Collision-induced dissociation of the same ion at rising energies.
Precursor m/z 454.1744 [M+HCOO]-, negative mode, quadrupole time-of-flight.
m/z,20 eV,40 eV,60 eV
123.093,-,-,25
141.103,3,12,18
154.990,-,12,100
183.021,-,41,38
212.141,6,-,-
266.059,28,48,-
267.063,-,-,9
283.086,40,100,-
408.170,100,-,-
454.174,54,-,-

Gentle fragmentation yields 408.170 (C20H27ClN3O4-) as the main ion, while stronger fragmentation makes 154.990 (C7H4ClO2-) the main ion.
Write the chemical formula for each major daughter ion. 408.170 C20H27ClN3O4-, 283.086 C13H16ClN2O3-, 266.059 C13H13ClNO3-, 154.990 C7H4ClO2-, 141.103 C7H13N2O-, 123.093 C7H11N2-. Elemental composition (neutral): C20H28ClN3O4. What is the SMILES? O=C(CCNC(=O)NC1CCCCC1)NCCc1cc(Cl)c2c(c1)OCCO2. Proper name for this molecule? N-[2-(8-chloro-2,3-dihydro-1,4-benzodioxin-6-yl)ethyl]-3-[(cyclohexylcarbamoyl)amino]propanamide.
